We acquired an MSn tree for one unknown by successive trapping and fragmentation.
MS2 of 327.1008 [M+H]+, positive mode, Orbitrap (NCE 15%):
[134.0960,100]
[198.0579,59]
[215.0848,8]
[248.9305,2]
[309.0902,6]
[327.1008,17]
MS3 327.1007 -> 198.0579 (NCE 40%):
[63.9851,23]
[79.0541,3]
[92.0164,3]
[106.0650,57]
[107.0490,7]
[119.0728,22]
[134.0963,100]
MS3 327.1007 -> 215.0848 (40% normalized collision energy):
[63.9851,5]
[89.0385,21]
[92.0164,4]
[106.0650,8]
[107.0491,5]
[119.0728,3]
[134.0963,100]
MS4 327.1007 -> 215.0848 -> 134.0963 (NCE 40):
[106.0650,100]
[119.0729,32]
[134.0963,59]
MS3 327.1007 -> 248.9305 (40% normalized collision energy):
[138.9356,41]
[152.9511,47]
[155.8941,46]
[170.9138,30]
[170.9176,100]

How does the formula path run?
C14H19N2O5S+ -(C5H7NO3)-> C9H12NO2S+
C14H19N2O5S+ -(C5H4O3)-> C9H15N2O2S+
FORMULA: C14H18N2O5S
SMILES: CCNS(=O)(=O)c1ccc(CNC(=O)C2(C(=O)O)CC2)cc1
